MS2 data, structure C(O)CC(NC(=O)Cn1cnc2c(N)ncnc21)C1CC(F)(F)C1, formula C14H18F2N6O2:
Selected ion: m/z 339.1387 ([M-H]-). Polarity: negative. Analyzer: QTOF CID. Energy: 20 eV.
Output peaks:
339.1393 999 C14H17F2N6O2-
319.1331 451 C14H16FN6O2-
299.1270 64 C14H15N6O2-
289.1223 420 C13H14FN6O-
269.1161 70 C13H13N6O-
192.0537 28
174.0421 90 C7H4N5O-
170.0614 25
148.0627 24 C6H6N5-
134.0470 95 C5H4N5-
